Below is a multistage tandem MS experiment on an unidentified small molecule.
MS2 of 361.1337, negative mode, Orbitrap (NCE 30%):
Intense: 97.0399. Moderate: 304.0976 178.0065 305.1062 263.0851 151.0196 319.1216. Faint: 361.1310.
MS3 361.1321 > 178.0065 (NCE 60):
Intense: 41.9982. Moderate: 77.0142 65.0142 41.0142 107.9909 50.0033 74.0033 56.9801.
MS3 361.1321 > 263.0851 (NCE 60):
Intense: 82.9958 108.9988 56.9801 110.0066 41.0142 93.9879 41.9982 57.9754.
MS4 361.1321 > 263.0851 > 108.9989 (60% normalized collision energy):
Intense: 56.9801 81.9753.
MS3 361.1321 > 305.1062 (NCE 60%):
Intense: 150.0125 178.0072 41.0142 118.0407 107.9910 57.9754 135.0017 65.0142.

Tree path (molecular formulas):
C17H21N4O3S- -(C4H6N2O)-> C13H15N2O2S- -(C8H12NO2)-> C5H3NS-
C17H21N4O3S- -(C3H4O)-> C14H17N4O2S-
1. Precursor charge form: [M-H]-
2. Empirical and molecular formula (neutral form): C17H22N4O3S
3. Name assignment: 1-ACETYL-N-[5-(5-ETHYL-1,3,4-OXADIAZOL-2-YL)-2-METHYLTHIOPHEN-3-YL]PIPERIDINE-4-CARBOXAMIDE
4. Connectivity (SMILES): CCc1nnc(-c2cc(NC(=O)C3CCN(C(C)=O)CC3)c(C)s2)o1
